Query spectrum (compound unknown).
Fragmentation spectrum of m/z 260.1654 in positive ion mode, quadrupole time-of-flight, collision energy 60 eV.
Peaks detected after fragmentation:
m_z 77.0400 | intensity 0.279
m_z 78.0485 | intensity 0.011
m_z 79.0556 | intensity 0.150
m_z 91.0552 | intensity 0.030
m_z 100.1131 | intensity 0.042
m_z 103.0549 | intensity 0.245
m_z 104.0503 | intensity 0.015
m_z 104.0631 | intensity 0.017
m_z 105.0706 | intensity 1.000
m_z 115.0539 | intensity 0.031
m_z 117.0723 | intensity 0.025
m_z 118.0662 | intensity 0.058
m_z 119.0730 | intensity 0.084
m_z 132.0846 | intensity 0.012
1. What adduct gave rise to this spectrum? [M+H-H2O]+
2. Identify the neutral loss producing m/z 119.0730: C8H13O2
3. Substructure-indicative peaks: 91.0552 = benzyl/tropylium; 77.0400 = phenyl
4. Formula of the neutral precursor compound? C16H23NO3
5. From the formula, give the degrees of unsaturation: 6
6. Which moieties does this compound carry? carboxylic acid; amide; benzene ring
7. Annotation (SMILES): CCC(CC)(CNC(=O)Cc1ccc(C)cc1)C(=O)O
